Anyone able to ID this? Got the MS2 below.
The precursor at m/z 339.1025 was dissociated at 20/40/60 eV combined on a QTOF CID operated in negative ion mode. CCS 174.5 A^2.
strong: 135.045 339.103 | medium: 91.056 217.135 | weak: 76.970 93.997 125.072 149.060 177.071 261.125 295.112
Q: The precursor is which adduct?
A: [M-H]-
Q: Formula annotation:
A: C15H20N2O5S
Q: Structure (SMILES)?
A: CS(=O)(=O)N1CCCC1CNC(=O)Cc1ccc(C(=O)O)cc1
